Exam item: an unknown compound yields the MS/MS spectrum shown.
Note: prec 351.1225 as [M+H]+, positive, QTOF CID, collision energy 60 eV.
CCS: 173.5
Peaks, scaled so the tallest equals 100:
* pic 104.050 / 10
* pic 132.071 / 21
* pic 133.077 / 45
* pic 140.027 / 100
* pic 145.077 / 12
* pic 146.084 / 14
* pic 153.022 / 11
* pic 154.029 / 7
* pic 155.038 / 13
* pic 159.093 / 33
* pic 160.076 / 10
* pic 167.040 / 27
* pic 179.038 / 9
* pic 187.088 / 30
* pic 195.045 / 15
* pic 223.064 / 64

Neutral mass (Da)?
350.1146
Main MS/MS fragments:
223.064 C11H12ClN2O+; 167.040 C8H8ClN2+; 160.076 C10H10NO+; 155.038 C7H8ClN2+; 153.022 C7H6ClN2+; 146.084 C9H10N2+; 145.077 C9H9N2+; 140.027 C7H7ClN+
Fragment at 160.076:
C10H10NO+
Single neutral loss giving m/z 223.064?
C5H8N2O2
Suggest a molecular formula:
C16H19ClN4O3
Unsaturation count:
9
Identify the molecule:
1-[4-chloro-3-({[3-(2-methoxyethyl)-1,2,4-oxadiazol-5-yl]methyl}amino)phenyl]pyrrolidin-2-one
Report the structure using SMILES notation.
COCCc1noc(CNc2cc(N3CCCC3=O)ccc2Cl)n1
